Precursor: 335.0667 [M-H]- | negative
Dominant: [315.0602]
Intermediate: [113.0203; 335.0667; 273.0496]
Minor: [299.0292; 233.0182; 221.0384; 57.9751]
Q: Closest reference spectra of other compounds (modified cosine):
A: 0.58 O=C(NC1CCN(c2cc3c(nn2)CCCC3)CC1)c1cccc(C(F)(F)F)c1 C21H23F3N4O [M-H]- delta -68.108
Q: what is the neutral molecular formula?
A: C16H14F2N2O2S
Q: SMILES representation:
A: CC1(C)CC(=O)c2sc(NC(=O)c3c(F)cccc3F)nc2C1
Q: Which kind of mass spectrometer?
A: Orbitrap ID-X
Q: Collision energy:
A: NCE 30
